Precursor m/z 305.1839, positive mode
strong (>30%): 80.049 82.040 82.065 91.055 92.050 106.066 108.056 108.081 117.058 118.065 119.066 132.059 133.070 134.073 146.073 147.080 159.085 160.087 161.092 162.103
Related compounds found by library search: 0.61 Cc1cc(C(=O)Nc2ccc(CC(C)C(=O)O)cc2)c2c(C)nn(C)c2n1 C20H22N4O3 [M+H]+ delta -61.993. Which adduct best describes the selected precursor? [M+H]+. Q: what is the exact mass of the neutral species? 304.1760. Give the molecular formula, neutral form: C13H20N8O. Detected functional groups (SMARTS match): methoxy, pyrrolidine. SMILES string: n1[nH]c(C2CN(c3nnnn3C)CC2C2CC2)nc1COC. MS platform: Bruker timsTOF Pro 2. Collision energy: 40 eV. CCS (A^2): 170.9.
